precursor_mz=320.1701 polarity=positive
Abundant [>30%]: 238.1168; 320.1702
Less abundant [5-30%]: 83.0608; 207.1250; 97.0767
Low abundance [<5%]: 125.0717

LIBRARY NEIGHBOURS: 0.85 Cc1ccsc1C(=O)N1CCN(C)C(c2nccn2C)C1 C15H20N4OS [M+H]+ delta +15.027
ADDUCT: [M+H]+
FORMULA: C13H20F3N5O
PRECURSOR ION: C13H21F3N5O+
SMILES: CN(CC(F)(F)F)C(=O)N1CCN(C)C(c2nccn2C)C1
INSTRUMENT: Bruker timsTOF Pro 2
COLLISION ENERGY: 20 eV
CCS: 162.9
